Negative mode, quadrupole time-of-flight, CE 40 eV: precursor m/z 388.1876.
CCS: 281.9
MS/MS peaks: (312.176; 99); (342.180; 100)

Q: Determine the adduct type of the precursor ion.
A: [M+HCOO]-
Q: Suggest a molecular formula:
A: C19H25N3O3
Q: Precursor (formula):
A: C20H26N3O5-
Q: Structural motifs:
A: amide; alcohol; aniline nitrogen; nitrile; benzene ring
Q: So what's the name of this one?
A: 2-[(4-cyanophenyl)amino]-N-{cyclopropyl[4-(hydroxymethyl)oxan-4-yl]methyl}acetamide
Q: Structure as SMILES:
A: N#Cc1ccc(NCC(=O)NC(C2CC2)C2(CO)CCOCC2)cc1
